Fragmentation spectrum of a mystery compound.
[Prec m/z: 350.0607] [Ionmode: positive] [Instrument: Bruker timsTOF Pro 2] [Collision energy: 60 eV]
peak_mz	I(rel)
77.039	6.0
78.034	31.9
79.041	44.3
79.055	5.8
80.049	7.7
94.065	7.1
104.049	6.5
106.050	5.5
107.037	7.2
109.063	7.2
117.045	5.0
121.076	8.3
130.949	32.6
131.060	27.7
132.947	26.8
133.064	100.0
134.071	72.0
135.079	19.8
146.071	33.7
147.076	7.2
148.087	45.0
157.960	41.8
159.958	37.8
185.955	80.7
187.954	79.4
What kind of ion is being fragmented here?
[M+H]+
Mass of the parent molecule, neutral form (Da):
349.0538
Precursor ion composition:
C14H17BrN5O+
Base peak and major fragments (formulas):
185.955 C6H5BrNO+; 157.960 C5H5BrN+; 148.087 C8H10N3+; 146.071 C8H8N3+; 134.071 C7H8N3+; 131.060 C8H7N2+; 79.041 C5H5N+; 78.034 C5H4N+
What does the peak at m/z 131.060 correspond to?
C8H7N2+
Lost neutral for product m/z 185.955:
C8H12N4
Identify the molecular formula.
C14H16BrN5O
How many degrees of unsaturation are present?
9
Present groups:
amide, aniline nitrogen, pyrrolidine, aryl bromide
Which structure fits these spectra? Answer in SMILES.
c1(Br)cc(C(=O)N2CCCC2c2ccc(N)nn2)n(C)c1
